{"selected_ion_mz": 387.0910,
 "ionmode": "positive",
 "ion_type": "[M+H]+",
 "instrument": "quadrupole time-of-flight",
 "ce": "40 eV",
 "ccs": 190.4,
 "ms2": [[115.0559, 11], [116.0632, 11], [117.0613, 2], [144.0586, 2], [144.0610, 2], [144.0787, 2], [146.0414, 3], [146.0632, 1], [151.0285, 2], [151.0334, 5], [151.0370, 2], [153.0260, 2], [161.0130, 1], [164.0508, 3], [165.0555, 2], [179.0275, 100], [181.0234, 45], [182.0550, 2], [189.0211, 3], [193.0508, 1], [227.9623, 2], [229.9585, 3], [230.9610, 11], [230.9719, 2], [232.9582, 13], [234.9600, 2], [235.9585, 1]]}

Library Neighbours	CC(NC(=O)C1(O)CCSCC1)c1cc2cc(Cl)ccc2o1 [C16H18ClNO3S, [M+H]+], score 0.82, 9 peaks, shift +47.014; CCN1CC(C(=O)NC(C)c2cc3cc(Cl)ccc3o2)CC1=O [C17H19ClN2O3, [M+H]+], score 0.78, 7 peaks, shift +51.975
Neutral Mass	386.0833
Candidate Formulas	C20H16ClFN2O3 (+1.0 ppm), C14H18ClF3N2O5 (-4.9 ppm), C16H20FN2O4PS (-7.3 ppm); 190 CHNOPSFCl formulas within 10 ppm
Formula	C20H16ClFN2O3
Smiles	CC(NC(=O)C1CC(=O)Nc2cc(F)ccc21)c1cc2cc(Cl)ccc2o1
